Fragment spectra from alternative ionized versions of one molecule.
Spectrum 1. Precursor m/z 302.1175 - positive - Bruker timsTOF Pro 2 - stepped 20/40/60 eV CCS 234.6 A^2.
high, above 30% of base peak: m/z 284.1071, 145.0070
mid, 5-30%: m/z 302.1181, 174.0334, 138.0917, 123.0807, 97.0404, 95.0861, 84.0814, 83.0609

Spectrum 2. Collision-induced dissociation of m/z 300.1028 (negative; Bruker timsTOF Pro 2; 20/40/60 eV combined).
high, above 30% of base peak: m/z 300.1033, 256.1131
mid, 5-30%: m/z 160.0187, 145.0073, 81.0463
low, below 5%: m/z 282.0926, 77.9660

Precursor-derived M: 301.1102 from 302.1175 as [M+H]+; 301.1101 from 300.1028 as [M-H]-.
Question: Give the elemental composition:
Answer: C12H19N3O4S
Question: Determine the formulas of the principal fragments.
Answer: from the [M-H]- precursor, 256.1131 C11H18N3O2S-, 160.0187 C4H6N3O2S-, 145.0073 C4H5N2O2S-, 81.0463 C4H5N2-, 77.9660 NO2S-
Question: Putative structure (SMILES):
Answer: Cn1nccc1S(=O)(=O)N1CCCCC1CCC(=O)O
Question: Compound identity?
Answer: 3-{1-[(1-methyl-1H-pyrazol-5-yl)sulfonyl]piperidin-2-yl}propanoic acid
